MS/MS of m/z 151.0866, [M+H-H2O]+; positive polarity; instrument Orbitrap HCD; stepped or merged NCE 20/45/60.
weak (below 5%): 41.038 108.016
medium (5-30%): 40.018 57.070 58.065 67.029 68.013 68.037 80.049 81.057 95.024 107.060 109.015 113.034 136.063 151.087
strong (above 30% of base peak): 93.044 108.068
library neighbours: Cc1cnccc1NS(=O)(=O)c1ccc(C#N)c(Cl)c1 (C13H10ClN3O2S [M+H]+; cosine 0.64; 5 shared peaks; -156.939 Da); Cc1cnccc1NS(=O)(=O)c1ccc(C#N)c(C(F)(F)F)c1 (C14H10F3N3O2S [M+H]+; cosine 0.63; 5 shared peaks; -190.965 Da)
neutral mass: 168.0899
formula: C8H12N2O2
neutral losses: CH3 (a methyl radical) to 136.063, C4H8 (butene) to 95.024
smiles: CC(C)(C)c1[nH]cnc1C(=O)O
